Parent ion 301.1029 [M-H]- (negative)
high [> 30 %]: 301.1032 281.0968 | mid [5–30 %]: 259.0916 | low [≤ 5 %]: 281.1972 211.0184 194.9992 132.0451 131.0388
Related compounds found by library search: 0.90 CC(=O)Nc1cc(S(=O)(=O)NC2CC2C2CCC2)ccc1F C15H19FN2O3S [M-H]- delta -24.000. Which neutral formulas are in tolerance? C13H19FN2O3S (+0.4 ppm), C12H21ClF2O4 (+1.8 ppm), C13H17ClF2N4 (-2.7 ppm), C13H22ClF3S (+6.3 ppm); 50 CHNOPSFCl formulas within 10 ppm. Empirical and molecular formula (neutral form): C13H19FN2O3S. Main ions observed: 281.0968 C13H17N2O3S-; 259.0916 C11H16FN2O2S-; 194.9992 C8H5NO3S-. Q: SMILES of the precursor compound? c1c(S(=O)(=O)NC(C)(C)CC)ccc(F)c1NC(C)=O. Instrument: Bruker timsTOF Pro 2. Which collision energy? 20 eV. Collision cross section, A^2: 167.8.
